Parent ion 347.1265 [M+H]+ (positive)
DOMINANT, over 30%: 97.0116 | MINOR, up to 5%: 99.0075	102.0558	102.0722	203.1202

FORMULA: C15H23FN2O2S2
SMILES: CSCCC(O)C(=O)NCC1CC(F)CN1Cc1cccs1
INSTRUMENT: Bruker timsTOF Pro 2
COLLISION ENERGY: 40 eV
CCS: 178.4
